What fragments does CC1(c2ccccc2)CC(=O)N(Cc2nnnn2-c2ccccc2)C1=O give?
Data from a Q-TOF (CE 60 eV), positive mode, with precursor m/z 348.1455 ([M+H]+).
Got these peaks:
"peak_mz","Relative","Annotation"
"77.0395","0.37","C6H5+"
"91.0547","1.00","C7H7+"
"103.0548","0.48","C8H7+"
"104.0502","0.48",""
"105.0704","0.06","C8H9+"
"115.0548","0.62","C9H7+"
"117.0704","0.89","C9H9+"
"129.0705","0.04","C10H9+"
"131.0498","0.34","C9H7O+"
"131.0610","0.84",""
"145.0655","0.17","C10H9O+"
